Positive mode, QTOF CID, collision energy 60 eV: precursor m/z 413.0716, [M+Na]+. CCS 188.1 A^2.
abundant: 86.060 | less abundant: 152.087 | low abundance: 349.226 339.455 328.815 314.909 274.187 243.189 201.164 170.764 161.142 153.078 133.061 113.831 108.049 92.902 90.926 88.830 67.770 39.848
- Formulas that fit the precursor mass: C15H18ClF2N4O2P (0.0 ppm), C14H14ClF3N6O2 (+1.3 ppm), C17H21ClF2N2S2 (+5.4 ppm), C15H18O12 (+6.5 ppm); 199 CHNOPSFCl formulas within 10 ppm
- What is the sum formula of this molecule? C14H14ClF3N6O2
- Structure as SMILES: C1(C(N)=O)CC(O)CN1Cc1nnnn1-c1ccc(Cl)cc1C(F)(F)F
